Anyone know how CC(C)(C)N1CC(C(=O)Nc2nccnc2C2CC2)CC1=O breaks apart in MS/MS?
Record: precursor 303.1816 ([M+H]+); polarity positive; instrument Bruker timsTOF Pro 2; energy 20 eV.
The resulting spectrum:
86.097 5 C5H12N+
112.040 2 C5H6NO2+
136.088 23 C7H10N3+
190.098 6 C10H12N3O+
218.093 21 C11H12N3O2+
230.093 5 C12H12N3O2+
247.120 100 C12H15N4O2+
303.182 11 C16H23N4O2+
Ion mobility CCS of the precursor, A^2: 170.1
